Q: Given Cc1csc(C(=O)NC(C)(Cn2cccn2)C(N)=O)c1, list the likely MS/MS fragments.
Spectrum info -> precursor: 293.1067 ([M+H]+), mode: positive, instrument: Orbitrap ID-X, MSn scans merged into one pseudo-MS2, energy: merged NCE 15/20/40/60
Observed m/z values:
- MINOR [0-5%]: 124.0214, 125.0417, 225.0693, 293.1067
- INTERMEDIATE [5-30%]: 44.9794, 53.0385, 97.0106, 152.0527, 180.0478
- DOMINANT [30-100%]: 125.0054, 248.0853, 276.0801
